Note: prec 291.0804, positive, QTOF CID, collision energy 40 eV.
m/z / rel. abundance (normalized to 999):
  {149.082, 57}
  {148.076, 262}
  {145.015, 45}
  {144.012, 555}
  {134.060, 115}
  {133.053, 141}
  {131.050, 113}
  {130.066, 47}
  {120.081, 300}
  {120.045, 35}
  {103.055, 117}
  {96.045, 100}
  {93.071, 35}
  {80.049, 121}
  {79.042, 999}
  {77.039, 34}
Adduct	[M+H]+
Neutral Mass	290.0725
Candidate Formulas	C9H17F3N2OS2 (-1.1 ppm), C14H14N2O3S (+2.1 ppm), C10H13F2N4O2P (-4.5 ppm), C14H11FN2O4 (+9.8 ppm); 54 CHNOPSFCl formulas within 10 ppm
Formula	C14H14N2O3S
Fragments	144.012 C5H6NO2S+; 120.081 C8H10N+; 79.042 C5H5N+
Smiles	CC1COc2ccccc2N1S(=O)(=O)c1cccnc1
Name	3-methyl-4-(pyridine-3-sulfonyl)-3,4-dihydro-2H-1,4-benzoxazine
